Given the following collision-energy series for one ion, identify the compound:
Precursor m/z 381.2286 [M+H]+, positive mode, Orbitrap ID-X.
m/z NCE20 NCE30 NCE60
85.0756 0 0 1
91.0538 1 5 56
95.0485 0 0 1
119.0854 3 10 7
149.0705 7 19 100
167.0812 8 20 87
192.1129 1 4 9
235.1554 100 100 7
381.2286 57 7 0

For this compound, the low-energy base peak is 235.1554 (C12H19N4O+) and the high-energy base peak is 149.0705 (C8H9N2O+).
Main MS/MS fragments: 235.1554 C12H19N4O+, 149.0705 C8H9N2O+, 119.0854 C9H11+, 91.0538 C7H7+
Formula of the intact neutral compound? C22H28N4O2
Which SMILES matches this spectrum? CCC(C(=O)N1CCN(C(=O)c2cc3n(n2)CCCC3)CC1)c1ccccc1
